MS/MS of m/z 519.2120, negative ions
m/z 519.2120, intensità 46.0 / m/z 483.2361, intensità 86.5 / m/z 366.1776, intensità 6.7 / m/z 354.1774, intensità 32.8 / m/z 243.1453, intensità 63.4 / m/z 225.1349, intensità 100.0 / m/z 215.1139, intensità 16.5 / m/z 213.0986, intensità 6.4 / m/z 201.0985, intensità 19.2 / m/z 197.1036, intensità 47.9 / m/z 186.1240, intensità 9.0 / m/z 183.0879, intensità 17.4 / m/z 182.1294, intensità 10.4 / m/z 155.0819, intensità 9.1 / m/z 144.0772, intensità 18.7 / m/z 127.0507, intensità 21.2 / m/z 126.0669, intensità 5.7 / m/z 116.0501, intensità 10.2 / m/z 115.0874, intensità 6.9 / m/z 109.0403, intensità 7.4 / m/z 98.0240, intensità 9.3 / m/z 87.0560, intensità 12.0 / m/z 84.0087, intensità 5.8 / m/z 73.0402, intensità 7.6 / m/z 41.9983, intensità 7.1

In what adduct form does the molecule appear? [M+Cl]-. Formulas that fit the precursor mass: C24H32N6O5 (-1.7 ppm), C21H33FN6O6 (-4.1 ppm), C21H42Cl2N4O2S (+4.2 ppm), C18H35F6N4O2P (+5.0 ppm); 100 CHNOPSFCl formulas within 5 ppm. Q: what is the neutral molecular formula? C24H32N6O5. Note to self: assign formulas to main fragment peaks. 483.2361 C24H31N6O5-; 366.1776 C16H24N5O5-; 354.1774 C15H24N5O5-; 116.0501 C8H6N-; 41.9983 CNO-. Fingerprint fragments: 41.9983 = cyanate. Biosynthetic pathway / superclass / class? Amino acids and Peptides > Oligopeptides > Cyclic peptides. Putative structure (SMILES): CC(C)C1NC(=O)CNC(=O)C(C)NC(=O)C(Cc2c[nH]c3ccccc23)NC(=O)C(C)NC1=O. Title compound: Segetalin b. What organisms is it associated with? Gypsophila vaccaria. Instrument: Orbitrap ID-X, MSn scans merged into one pseudo-MS2. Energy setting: merged NCE 20/30/40/60.
